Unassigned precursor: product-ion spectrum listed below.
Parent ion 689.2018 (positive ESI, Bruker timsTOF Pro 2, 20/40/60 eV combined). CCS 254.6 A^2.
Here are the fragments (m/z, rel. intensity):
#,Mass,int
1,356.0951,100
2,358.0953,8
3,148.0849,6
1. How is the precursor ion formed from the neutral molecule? [2M+Na]+
2. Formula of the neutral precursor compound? C15H16FN5OS
3. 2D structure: Cc1cc2sc(NC(=O)N(C)Cc3cnn(C)c3)nc2cc1F
4. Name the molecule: 1-(5-fluoro-6-methyl-1,3-benzothiazol-2-yl)-3-methyl-3-[(1-methyl-1H-pyrazol-4-yl)methyl]urea
